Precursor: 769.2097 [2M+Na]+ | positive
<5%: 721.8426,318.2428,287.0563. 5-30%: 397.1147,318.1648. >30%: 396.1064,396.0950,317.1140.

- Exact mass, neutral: 373.1096
- Formula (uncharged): C18H19N3O4S
- MS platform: Bruker timsTOF Pro 2
- Which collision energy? 60 eV
- Collision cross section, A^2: 264.6
